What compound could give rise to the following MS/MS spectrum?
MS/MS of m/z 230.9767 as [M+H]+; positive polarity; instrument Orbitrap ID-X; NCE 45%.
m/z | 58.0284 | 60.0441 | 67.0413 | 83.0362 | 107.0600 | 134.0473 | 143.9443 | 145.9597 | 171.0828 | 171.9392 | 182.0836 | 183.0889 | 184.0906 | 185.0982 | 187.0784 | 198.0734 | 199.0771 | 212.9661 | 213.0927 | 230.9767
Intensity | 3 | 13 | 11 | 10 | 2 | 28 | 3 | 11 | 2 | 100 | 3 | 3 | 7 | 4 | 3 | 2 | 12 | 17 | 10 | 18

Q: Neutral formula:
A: C7H7BrN2O2
Q: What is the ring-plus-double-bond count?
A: 5
Q: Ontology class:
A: Organic acids and derivatives / Carboxylic acids and derivatives
Q: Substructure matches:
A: lactam, alcohol, aryl bromide
Q: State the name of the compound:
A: Mukanadin C
Q: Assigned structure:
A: O=C1NCC(O)n2cc(Br)cc21
